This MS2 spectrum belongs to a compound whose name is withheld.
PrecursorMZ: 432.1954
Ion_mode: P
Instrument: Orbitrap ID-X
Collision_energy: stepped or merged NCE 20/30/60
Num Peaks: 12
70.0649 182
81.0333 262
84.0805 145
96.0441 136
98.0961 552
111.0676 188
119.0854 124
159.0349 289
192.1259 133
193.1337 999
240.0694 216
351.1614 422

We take [M+H]+, so the intact neutral weighs 432.1954 - 1.0073 = 431.1881 Da.
Taking C22H29N3O4S from the 67 candidates at 5 ppm (+0.6 ppm error, RDBE 10).
Consistent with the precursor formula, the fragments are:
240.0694 C11H14NO3S+, loss of C11H16N2O
193.1337 C11H17N2O+, loss of C11H13NO3S
159.0349 C6H9NO2S+, loss of C16H21N2O2
111.0676 C6H9NO+, loss of C16H21N2O3S
98.0961 C6H12N+, loss of C16H18N2O4S
81.0333 C5H5O+, loss of C17H25N3O3S
70.0649 C4H8N+, loss of C18H22N2O4S
Cleaved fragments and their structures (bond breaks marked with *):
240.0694 *CC=CCNC(=O)C[S+]([O-])Cc1ccco1
193.1337 *Oc1cc(CN2CCCCC2)ccn1
111.0676 *CC=CCNC(=O)C*
98.0961 *CN1CCCCC1
Best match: lafutidine (C22H29N3O4S), SMILES O=C(C[S+]([O-])Cc1ccco1)NCC=CCOc1cc(CN2CCCCC2)ccn1
